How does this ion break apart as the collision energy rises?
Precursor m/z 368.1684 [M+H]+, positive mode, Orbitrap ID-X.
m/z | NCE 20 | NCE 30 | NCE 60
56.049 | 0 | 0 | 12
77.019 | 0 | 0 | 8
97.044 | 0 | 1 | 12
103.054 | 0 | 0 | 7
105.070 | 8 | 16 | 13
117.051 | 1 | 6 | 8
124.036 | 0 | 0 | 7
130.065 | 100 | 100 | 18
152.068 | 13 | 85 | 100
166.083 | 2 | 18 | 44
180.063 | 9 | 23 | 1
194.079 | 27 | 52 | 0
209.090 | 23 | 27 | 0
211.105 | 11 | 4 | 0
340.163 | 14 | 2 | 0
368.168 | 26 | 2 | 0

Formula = C17H20F3N5O
Smiles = Cc1ccc(Cc2nnn(CC(=O)N3CCCC(C(F)(F)F)C3)n2)cc1
